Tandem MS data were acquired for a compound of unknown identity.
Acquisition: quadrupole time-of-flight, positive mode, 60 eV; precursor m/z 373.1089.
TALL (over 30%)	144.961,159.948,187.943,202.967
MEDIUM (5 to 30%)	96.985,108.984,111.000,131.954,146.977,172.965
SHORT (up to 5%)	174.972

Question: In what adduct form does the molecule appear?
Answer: [M+H]+
Question: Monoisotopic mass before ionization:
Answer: 372.1007
Question: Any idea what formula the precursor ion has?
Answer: C17H23Cl2N2O3+
Question: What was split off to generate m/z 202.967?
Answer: C9H18N2O
Question: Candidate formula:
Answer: C17H22Cl2N2O3
Question: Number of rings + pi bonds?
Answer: 7
Question: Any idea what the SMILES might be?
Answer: COc1cc(Cl)c(Cl)cc1C(=O)N1CCN(C2CCOCC2)CC1
